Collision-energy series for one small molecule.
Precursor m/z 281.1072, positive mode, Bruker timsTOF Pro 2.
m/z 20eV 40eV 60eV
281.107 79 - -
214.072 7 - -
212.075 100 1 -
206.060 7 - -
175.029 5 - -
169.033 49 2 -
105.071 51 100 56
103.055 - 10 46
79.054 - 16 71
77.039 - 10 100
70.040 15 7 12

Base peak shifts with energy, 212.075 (C10H14NO2S+) first, then 77.039 (C6H5+) at the top of the ramp.
{"adduct": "[M+H]+", "fragments": "212.075 C10H14NO2S+; 169.033 C8H9O2S+; 105.071 C8H9+; 103.055 C8H7+; 77.039 C6H5+; 70.040 C2H4N3+", "formula": "C12H16N4O2S", "name": "2,4-dimethyl-N-[2-(1H-1,2,4-triazol-1-yl)ethyl]benzene-1-sulfonamide", "smiles": "Cc1ccc(S(=O)(=O)NCCn2cncn2)c(C)c1"}
